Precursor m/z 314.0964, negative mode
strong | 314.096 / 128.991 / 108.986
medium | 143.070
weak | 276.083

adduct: [M-H]-
candidate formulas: C15H19ClFNO3 (-0.2 ppm), C12H20ClF2NO4 (-3.9 ppm), C11H12F3N7O (-5.9 ppm), C19H13N3O2 (+9.2 ppm); 49 CHNOPSFCl formulas within 10 ppm
formula: C15H19ClFNO3
precursor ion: C15H18ClFNO3-
rdbe: 6
smiles: c1c(Cl)ccc(CNCC(C(=O)O)C2CCOCC2)c1F
name: 3-{[(4-chloro-2-fluorophenyl)methyl]amino}-2-(oxan-4-yl)propanoic acid
instrument: Bruker timsTOF Pro 2
collision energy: 20/40/60 eV combined
ccs: 176.4
